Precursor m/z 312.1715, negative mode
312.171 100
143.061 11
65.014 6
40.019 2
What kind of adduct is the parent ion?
[M-H]-
Neutral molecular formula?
C18H23N3O2
Which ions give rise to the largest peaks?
65.014 C3HN2-
Substance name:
4-(2-METHOXYETHYL)-1-(3-PHENYL-1H-PYRAZOLE-5-CARBONYL)PIPERIDINE
Connectivity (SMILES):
COCCC1CCN(C(=O)c2cc(-c3ccccc3)n[nH]2)CC1
Which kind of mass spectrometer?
Orbitrap ID-X
Which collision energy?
stepped or merged NCE 20/60
